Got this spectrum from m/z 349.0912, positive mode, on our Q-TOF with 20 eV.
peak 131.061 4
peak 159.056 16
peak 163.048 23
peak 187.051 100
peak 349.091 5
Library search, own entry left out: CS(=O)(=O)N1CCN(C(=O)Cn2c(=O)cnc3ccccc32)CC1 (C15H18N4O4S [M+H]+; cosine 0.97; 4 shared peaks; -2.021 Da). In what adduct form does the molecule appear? [M+H]+. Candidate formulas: C11H23ClFN2O3PS (-0.1 ppm), C16H11F3N4O2 (+1.5 ppm), C12H19F3O6S (-4.4 ppm), C10H22ClFN4O2S2 (-5.0 ppm), C12H22ClFO6S (+8.5 ppm); 114 CHNOPSFCl formulas within 10 ppm. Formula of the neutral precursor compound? C16H11F3N4O2. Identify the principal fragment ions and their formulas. 187.051 C10H7N2O2+, 163.048 C6H6F3N2+, 131.061 C8H7N2+. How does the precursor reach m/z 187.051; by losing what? C6H5F3N2. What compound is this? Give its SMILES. O=C(Cn1c(=O)cnc2ccccc21)Nc1cc(C(F)(F)F)ccn1.
